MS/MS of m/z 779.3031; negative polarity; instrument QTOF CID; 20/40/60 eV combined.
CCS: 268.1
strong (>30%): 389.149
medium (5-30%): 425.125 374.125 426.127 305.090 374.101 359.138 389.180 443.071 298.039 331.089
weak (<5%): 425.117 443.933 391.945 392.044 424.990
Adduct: [2M-H]-
Formula: C19H18N8O2
Smiles: COc1ccc(NC(=O)c2ccc(-n3cncn3)cc2C)cc1-n1nnnc1C
